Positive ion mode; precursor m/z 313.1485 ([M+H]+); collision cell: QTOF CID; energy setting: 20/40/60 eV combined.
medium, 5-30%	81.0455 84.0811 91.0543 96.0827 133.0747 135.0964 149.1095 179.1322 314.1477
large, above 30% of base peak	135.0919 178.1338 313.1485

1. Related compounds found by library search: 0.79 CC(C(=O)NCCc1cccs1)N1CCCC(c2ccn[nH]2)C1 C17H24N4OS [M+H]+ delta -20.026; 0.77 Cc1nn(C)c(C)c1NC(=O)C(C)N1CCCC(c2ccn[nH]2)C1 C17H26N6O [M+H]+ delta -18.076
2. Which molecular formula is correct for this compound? C17H20N4S
3. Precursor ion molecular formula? C17H21N4S+
4. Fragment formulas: 178.1338 C10H16N3+; 135.0919 C8H11N2+; 91.0543 C7H7+; 84.0811 C5H10N+; 81.0455 C4H5N2+
5. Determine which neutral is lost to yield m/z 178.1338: C7H5NS
6. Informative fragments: 84.0811 = tetrahydropyridinium (piperidine type)
7. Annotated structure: c1(CN2CCC(Cc3c[nH]cn3)CC2)nc2ccccc2s1
